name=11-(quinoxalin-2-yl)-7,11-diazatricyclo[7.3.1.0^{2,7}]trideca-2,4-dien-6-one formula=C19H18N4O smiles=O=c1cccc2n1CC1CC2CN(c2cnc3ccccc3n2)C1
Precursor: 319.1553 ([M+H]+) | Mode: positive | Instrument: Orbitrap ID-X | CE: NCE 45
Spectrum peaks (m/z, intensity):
big peaks (above 30% of base peak)	160.0755 [C10H10NO+], 172.0869 [C10H10N3+]
mid-size peaks (5-30%)	131.0603 [C8H7N2+], 319.1555 [C19H19N4O+]
small peaks (below 5%)	144.0439 [C9H6NO+]
